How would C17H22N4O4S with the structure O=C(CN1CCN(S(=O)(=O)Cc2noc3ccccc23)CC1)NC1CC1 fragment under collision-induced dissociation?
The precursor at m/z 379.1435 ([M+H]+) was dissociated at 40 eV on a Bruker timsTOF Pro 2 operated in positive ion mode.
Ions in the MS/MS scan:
# TALL (> 30 %)
294.091
# MEDIUM (5–30 %)
97.077 / 98.085 / 99.092 / 132.045
# SHORT (≤ 5 %)
83.061
CCS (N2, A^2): 190.8
